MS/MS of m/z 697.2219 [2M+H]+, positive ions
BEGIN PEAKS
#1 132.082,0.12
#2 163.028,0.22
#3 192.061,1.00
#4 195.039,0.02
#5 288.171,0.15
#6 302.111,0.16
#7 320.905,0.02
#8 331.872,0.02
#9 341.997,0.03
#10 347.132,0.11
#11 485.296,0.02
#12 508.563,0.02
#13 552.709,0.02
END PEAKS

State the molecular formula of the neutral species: C16H20N4OS2. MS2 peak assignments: 192.061 C9H10N3S+. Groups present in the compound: urea; thioether; benzene ring. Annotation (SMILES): CC1(CNC(=O)NCc2nnc(-c3ccccc3)s2)CCCS1. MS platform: Bruker timsTOF Pro 2. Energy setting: 40 eV. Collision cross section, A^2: 254.8.
